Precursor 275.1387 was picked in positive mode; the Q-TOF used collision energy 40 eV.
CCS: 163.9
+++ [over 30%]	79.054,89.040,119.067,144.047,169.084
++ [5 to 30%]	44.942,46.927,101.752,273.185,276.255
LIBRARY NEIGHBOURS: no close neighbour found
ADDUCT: [M+H]+
FORMULA: C15H18N2O3
FRAGMENTS: 79.054 C6H7+
NAME: N-[(4-hydroxyoxan-4-yl)methyl]-1H-indole-2-carboxamide
SMILES: O=C(NCC1(O)CCOCC1)c1cc2ccccc2[nH]1
